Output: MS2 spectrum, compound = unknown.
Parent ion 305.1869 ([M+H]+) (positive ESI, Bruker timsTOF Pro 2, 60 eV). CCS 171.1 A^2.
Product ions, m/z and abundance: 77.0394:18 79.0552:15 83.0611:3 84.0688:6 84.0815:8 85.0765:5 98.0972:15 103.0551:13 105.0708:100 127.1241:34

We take [M+H]+, so the intact neutral weighs 305.1869 - 1.0073 = 304.1796 Da.
Of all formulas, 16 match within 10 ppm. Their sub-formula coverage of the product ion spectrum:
C10H24N8OS +0.8 ppm, 94%
C17H24N2O3 +3.1 ppm, 100%
C15H26F2N2S +3.8 ppm, 94%
C15H21FN6 -5.1 ppm, 100%
C11H25N6O2P +6.5 ppm, 94%
Tie-break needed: C17H24N2O3 = C15H21FN6 on fragment coverage. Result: C17H24N2O3 (+3.1 ppm, RDBE 7).
Can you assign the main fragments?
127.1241 C7H15N2+, loss of C10H10O3
105.0708 C8H9+, loss of C9H16N2O3
98.0972 C6H12N+, loss of C11H13NO3
79.0552 C6H7+, loss of C11H18N2O3
77.0394 C6H5+, loss of C11H20N2O3; phenyl
Fragment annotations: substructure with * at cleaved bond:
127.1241 *C(CC)N1CCN(*)CC1
105.0708 *Cc1ccc(C)cc1
79.0552 *c1ccc(*)cc1
77.0394 *c1ccc(*)cc1
Structure: O=C(Cc1ccc(C)cc1)N1CCN(C(CC)C(=O)O)CC1 (C17H24N2O3).
